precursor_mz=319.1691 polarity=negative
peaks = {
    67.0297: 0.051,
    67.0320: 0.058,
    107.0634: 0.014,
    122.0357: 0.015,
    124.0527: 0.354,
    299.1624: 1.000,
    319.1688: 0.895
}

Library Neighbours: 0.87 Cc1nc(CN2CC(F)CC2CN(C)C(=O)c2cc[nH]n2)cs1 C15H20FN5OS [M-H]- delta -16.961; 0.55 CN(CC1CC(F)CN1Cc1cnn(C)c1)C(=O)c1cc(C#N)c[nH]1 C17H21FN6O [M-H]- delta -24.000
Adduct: [M-H]-
Candidate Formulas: C7H23ClF2N10 (0.0 ppm), C15H21FN6O (+0.9 ppm), C15H29FN2S2 (+2.4 ppm), C18H20N6 (+4.5 ppm), C17H27F3S (-6.8 ppm); 27 CHNOPSFCl formulas within 10 ppm
Formula: C15H21FN6O
Smiles: CN(CC1CC(F)CN1Cc1nccn1C)C(=O)c1cc[nH]n1
Instrument: Bruker timsTOF Pro 2
Collision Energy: stepped 20/40/60 eV
Ccs: 173.7
